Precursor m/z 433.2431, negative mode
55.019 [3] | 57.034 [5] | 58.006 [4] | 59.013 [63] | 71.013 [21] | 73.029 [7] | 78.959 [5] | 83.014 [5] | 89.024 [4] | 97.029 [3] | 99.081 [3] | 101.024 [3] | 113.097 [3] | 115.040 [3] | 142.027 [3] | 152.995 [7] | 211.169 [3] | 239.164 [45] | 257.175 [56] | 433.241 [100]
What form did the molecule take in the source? [M-H]-. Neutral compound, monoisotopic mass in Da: 434.2516. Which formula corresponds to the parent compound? C21H38O9. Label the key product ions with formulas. 257.175 C14H25O4-, 239.164 C14H23O3-, 83.014 C4H3O2-, 73.029 C3H5O2-, 71.013 C3H3O2-, 59.013 C2H3O2-, 58.006 C2H2O2-, 57.034 C3H5O-. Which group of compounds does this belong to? Lipids and lipid-like molecules > Fatty Acyls > Fatty acyl glycosides. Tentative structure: COCC1OC(OC(CCCCCC(C)=O)CCCCCC(=O)O)C(O)C(O)C1O. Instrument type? Orbitrap ID-X. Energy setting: merged NCE 20/45/60.
